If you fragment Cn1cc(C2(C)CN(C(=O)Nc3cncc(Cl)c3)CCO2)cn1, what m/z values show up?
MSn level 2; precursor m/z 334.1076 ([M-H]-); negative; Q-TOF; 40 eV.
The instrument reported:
STRONG [>30%]: 127.0070 [C5H4ClN2-], 96.0447 [C5H6NO-]. MEDIUM [5-30%]: 175.0781.
CCS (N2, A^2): 196.6
